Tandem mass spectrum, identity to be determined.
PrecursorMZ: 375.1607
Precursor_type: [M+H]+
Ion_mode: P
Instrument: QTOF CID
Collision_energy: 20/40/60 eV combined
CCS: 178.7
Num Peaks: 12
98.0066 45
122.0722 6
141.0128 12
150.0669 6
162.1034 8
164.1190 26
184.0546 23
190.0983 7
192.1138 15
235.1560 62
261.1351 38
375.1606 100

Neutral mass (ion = [M+H]+): 375.1607 - 1.0073 = 374.1534 Da.
The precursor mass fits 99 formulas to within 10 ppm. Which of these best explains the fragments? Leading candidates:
C14H23FN6O3S -0.6 ppm, 100%
C11H21F3N6O5 +2.3 ppm, 100%
C17H22N6O2S +2.5 ppm, 100%
NOTE: C17H22N6O2S and C11H21F3N6O5 tie on coverage -> reporting C17H22N6O2S (+2.5 ppm, RDBE 10)
With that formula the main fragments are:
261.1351 C13H17N4O2+, loss of C4H6N2S
235.1560 C12H19N4O+, loss of C5H4N2OS
192.1138 C10H14N3O+, loss of C7H9N3OS
184.0546 C7H10N3OS+, loss of C10H13N3O
164.1190 C9H14N3+, loss of C8H9N3O2S
141.0128 C5H5N2OS+, loss of C12H18N4O
98.0066 C4H4NS+, loss of C13H19N5O2
Give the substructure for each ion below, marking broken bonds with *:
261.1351 *C(=O)N1CCOC(c2ccnc(N3CCCC3)n2)C1
235.1560 *N1CCOC(c2ccnc(N3CCCC3)n2)C1
164.1190 *C(*)c1ccnc(N2CCCC2)n1
141.0128 *C(=O)NCc1cscn1
Final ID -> O=C(NCc1cscn1)N1CCOC(c2ccnc(N3CCCC3)n2)C1 | C17H22N6O2S
